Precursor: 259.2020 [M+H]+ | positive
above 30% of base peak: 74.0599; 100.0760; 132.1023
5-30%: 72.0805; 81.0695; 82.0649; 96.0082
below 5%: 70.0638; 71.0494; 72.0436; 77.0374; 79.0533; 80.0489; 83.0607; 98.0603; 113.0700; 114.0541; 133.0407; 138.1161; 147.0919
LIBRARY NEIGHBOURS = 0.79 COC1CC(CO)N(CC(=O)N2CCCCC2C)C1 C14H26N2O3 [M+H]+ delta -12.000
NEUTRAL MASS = 258.1943
FORMULA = C13H26N2O3
FRAGMENTS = 132.1023 C6H14NO2+, 100.0760 C5H10NO+, 96.0082 C4H2NO2+, 82.0649 C5H8N+, 74.0599 C3H8NO+
DIAGNOSTIC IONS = 100.0760 = methylene-morpholinium
SMILES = COCC1CN(C(=O)NC(C)C(C)(C)C)CCO1
NAME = N-(3,3-dimethylbutan-2-yl)-2-(methoxymethyl)morpholine-4-carboxamide
INSTRUMENT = Bruker timsTOF Pro 2
COLLISION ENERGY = 40 eV
CCS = 160.0
